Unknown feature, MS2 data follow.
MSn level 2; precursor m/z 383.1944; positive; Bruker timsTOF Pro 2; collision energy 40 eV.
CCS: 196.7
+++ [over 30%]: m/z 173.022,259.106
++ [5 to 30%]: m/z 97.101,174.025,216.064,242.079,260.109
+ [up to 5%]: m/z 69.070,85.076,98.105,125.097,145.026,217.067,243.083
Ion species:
[M+H]+
Which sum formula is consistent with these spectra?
C20H25F3N2O2
Structure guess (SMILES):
O=C(CC1CCCCC1)N1CCN(C(=O)c2cccc(C(F)(F)F)c2)CC1
